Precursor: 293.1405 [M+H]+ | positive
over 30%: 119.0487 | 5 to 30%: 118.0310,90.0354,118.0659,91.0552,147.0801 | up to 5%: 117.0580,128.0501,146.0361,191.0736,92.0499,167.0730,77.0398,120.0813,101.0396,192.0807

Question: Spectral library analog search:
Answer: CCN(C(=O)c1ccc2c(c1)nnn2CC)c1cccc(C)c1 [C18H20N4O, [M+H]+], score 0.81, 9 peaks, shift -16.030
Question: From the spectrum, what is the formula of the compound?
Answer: C17H16N4O
Question: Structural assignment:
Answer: C(C)n1nnc2cc(C(=O)N3CCc4ccccc43)ccc21
Question: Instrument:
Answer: Bruker timsTOF Pro 2
Question: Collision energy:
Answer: 60 eV
Question: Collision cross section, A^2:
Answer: 172.9
